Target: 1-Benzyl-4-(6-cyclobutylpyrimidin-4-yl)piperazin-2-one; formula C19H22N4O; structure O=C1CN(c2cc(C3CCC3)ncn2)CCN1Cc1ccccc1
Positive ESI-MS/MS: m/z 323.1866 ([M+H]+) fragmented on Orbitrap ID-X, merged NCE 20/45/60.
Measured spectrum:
mz,intensity
91.0541,4
120.0681,2
134.0712,8
135.0789,8
148.0868,6
149.0946,2
204.1006,8
295.1553,93
323.1865,100
